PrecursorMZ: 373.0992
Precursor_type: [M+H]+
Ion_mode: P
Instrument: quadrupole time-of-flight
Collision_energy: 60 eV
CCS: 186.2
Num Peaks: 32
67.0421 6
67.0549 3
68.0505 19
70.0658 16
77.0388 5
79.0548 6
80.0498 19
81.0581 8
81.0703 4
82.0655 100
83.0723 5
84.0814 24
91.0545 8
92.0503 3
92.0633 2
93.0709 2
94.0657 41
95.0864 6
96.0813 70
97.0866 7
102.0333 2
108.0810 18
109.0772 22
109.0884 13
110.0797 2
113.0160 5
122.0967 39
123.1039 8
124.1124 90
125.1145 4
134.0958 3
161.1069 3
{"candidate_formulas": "C23H17O3P (+1.1 ppm), C16H21ClN2O4S (+2.3 ppm), C9H18ClFN8O3S (+6.5 ppm), C27H13FO (-8.4 ppm); 148 CHNOPSFCl formulas within 10 ppm", "formula": "C16H21ClN2O4S", "fragments": "124.1124 C8H14N+, 96.0813 C6H10N+, 82.0655 C5H8N+", "smiles": "C(=O)(O)c1cc(Cl)cc(S(=O)(=O)NC2CCN(CC=C)CC2)c1C", "name": "5-chloro-2-methyl-3-{[1-(prop-2-en-1-yl)piperidin-4-yl]sulfamoyl}benzoic acid"}
